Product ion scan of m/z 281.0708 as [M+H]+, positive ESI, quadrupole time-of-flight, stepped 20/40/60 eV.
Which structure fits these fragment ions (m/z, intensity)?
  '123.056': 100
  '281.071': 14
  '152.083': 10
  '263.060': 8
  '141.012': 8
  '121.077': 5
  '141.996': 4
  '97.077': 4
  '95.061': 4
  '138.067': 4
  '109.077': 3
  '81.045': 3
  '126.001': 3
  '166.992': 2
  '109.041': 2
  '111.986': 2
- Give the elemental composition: C11H12N4O3S
- What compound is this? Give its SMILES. Cc1cc(C(=O)NCc2nc(C(=O)O)cs2)n(C)n1
